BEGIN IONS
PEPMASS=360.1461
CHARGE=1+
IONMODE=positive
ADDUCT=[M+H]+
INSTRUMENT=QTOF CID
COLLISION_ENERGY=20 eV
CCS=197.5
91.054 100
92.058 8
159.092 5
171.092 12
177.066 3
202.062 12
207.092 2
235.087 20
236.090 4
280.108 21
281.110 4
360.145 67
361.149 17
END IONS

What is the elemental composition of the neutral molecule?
C20H17N5O2
Tentative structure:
O=C(NCc1ccc(Cn2ccnc2)cc1)c1cc(-c2ccccn2)no1
